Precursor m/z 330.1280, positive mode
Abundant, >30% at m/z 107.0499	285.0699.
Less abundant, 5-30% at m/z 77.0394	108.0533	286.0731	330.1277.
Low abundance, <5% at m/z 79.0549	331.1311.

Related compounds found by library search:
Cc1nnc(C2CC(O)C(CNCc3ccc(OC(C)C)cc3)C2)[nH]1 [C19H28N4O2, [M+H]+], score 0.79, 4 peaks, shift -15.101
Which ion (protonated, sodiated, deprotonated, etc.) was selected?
[M+H]+
What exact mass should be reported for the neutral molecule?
329.1198
Q: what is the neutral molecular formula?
C17H19N3O2S
Which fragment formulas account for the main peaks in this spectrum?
285.0699 C15H13N2O2S+; 107.0499 C7H7O+; 79.0549 C6H7+; 77.0394 C6H5+
Deduced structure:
CN(C)CCN(Cc1cccc(O)c1)C(=O)c1cc(C#N)cs1
Instrument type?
Bruker timsTOF Pro 2
Collision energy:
stepped 20/40/60 eV
CCS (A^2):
181.9
